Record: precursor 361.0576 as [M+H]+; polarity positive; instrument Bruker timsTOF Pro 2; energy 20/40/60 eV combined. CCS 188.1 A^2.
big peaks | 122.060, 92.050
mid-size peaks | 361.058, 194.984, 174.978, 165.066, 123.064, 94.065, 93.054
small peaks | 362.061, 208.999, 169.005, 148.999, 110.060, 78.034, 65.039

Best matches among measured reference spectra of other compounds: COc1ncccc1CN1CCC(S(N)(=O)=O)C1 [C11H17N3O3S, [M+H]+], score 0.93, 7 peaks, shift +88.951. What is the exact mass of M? 360.0504. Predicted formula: C13H11F3N4O3S. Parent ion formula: C13H12F3N4O3S+. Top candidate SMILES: COc1ncccc1CNC(=O)C(=O)Nc1nc(C(F)(F)F)cs1.
